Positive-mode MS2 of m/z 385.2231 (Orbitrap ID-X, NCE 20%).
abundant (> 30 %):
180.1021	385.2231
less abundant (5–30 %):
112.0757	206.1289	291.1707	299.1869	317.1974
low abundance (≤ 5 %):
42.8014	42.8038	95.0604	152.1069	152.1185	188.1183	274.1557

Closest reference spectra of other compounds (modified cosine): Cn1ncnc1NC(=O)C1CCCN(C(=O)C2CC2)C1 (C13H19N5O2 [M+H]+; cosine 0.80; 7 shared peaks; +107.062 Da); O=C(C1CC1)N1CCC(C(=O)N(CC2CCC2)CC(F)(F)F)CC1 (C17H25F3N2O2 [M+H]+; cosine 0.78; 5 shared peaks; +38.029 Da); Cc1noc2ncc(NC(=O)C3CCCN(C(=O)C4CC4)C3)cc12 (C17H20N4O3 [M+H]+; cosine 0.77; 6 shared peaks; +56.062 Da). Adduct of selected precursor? [M+H]+. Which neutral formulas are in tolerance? C21H28N4O3 (-0.8 ppm), C13H30ClFN8O2 (-1.6 ppm), C16H31F3N4OS (-3.2 ppm), C21H31ClF2N2 (+3.7 ppm), C14H33FN6OS2 (+4.4 ppm); 27 CHNOPSFCl formulas within 5 ppm. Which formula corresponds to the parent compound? C21H28N4O3. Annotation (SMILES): C1CC1C(=O)N1CCC(C(=O)N2CCC(C(=O)Nc3ccccn3)CC2)CC1.
